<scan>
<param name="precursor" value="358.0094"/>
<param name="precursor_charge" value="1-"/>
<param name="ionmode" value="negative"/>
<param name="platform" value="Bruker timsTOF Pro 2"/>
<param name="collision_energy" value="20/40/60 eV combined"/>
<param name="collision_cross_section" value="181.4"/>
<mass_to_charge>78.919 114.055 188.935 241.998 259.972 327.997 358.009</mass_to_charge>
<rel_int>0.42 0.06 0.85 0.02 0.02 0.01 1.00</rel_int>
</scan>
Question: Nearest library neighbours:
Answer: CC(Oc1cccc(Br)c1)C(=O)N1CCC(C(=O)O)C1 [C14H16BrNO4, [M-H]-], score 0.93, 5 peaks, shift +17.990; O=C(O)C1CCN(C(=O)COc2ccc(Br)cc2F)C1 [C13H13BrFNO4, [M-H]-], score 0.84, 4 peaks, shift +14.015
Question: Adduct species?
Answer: [M-H]-
Question: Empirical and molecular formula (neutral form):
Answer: C14H15BrFNO4
Question: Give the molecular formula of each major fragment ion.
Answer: 188.935 C6H3BrFO-; 114.055 C5H8NO2-; 78.919 Br-
Question: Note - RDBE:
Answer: 7
Question: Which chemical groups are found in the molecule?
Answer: carboxylic acid; amide; benzene ring; pyrrolidine; aryl fluoride; aryl bromide
Question: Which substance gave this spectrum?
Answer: 1-[2-(2-bromo-4-fluorophenoxy)propanoyl]pyrrolidine-3-carboxylic acid
Question: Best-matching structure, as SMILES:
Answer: CC(Oc1ccc(F)cc1Br)C(=O)N1CCC(C(=O)O)C1
